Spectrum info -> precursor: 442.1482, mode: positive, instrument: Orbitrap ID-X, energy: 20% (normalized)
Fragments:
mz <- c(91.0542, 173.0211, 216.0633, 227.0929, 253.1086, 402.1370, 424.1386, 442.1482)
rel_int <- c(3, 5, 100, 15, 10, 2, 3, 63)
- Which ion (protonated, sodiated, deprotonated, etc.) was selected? [M+H]+
- What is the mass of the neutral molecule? 441.1413
- Formula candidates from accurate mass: C22H18F3N5O2 (-0.8 ppm), C18H27Cl2F6N (-3.5 ppm), C21H23ClF3N3O2 (-4.9 ppm); 114 CHNOPSFCl formulas within 5 ppm
- Chemical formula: C22H18F3N5O2
- SMILES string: O=C(NCCn1ncc2c(=O)n(Cc3ccccc3)cnc21)c1ccccc1C(F)(F)F
